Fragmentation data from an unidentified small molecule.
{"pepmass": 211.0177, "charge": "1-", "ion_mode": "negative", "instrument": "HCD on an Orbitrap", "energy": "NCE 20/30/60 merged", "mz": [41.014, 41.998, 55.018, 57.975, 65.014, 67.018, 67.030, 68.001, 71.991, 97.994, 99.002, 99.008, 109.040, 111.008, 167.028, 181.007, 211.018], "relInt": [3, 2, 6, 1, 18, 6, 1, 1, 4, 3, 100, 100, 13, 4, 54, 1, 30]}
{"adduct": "[M-H]-", "formula": "C8H8N2O3S", "smiles": "C1C(C(=O)O)CC(=O)N1c1nccs1", "name": "5-oxo-1-(1,3-thiazol-2-yl)pyrrolidine-3-carboxylic Acid"}
